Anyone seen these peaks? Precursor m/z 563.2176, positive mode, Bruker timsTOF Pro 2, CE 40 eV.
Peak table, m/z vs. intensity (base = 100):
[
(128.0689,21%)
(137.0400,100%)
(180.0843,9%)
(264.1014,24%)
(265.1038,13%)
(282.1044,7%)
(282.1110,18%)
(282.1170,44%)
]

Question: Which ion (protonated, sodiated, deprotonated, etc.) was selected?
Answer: [2M+H]+
Question: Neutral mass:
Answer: 281.1063
Question: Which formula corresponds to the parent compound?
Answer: C14H16FNO4
Question: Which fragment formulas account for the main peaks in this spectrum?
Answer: 137.0400 C8H6FO+; 128.0689 C6H10NO2+
Question: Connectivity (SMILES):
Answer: Cc1cc(C(=O)N2CCOCC2CC(=O)O)ccc1F
